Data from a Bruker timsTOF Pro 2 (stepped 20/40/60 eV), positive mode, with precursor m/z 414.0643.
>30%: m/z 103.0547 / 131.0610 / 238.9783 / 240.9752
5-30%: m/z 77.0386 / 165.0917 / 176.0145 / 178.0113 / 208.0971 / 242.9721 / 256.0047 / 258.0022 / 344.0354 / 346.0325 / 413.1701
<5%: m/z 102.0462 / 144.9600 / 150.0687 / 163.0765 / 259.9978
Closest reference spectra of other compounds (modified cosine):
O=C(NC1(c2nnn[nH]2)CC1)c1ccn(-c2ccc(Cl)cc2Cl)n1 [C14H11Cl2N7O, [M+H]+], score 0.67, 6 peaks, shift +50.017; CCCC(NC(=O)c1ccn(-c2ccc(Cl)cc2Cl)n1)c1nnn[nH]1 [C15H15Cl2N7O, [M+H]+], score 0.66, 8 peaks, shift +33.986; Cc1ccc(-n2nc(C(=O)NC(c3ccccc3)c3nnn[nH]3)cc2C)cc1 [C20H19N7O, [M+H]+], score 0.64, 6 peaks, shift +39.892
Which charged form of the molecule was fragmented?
[M+H]+
Mass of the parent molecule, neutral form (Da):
413.0559
What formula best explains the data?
C18H13Cl2N7O
What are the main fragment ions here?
344.0354 C17H12Cl2N3O+, 256.0047 C10H8Cl2N3O+, 238.9783 C10H5Cl2N2O+, 77.0386 C6H5+
Functional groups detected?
amide; benzene ring; pyrazole; aryl chloride
Which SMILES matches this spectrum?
O=C(NC(c1ccccc1)c1nn[nH]n1)c1ccn(-c2ccc(Cl)cc2Cl)n1
